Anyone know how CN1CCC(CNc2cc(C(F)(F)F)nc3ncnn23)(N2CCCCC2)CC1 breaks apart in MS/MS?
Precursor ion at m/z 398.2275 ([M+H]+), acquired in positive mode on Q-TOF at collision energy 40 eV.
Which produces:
```
[110.0973 100]
[313.1380 51]
[270.0960 50]
[268.0802 40]
[282.0954 7]
[82.0646 6]
[108.0815 6]
[296.1133 5]
```
Ion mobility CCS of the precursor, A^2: 193.3
